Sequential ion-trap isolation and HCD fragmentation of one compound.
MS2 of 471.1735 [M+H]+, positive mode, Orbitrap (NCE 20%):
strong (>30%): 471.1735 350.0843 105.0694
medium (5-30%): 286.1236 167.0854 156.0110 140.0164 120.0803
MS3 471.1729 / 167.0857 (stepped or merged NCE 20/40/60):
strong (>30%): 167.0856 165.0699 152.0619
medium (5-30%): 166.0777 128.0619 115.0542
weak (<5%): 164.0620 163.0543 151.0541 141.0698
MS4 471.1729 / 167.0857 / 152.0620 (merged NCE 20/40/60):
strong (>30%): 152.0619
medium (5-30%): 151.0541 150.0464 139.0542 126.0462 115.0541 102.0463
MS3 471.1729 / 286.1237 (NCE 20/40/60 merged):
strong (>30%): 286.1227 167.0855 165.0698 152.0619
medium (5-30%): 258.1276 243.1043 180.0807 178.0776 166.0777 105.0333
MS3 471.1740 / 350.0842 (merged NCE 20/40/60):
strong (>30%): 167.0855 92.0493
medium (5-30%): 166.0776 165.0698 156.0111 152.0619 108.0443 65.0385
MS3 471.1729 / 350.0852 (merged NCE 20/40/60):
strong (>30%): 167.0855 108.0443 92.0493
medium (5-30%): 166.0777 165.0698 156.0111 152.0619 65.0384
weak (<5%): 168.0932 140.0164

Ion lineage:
C28H27N2O3S+, minus C15H16N2O3S gives C13H11+, minus CH3 gives C12H8+
C28H27N2O3S+, minus C8H11NO2S gives C20H16NO+
C28H27N2O3S+, minus C8H11N gives C20H16NO3S+
C28H27N2O3S+, minus C8H11N gives C20H16NO3S+
Question: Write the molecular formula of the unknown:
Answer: C28H26N2O3S
Question: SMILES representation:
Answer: O=C(Nc1ccc(S(=O)(=O)NCCc2ccccc2)cc1)C(c1ccccc1)c1ccccc1
